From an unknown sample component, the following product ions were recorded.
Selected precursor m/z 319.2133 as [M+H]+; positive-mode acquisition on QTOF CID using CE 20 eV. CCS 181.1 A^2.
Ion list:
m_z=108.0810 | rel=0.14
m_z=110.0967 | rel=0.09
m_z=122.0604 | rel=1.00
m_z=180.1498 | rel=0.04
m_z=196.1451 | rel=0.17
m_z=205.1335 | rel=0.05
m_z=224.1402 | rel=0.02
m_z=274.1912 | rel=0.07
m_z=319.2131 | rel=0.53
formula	C17H26N4O2
smiles	Cc1ccc(C(=O)N2CCC(N3CCCC3C(N)=O)CC2)n1C
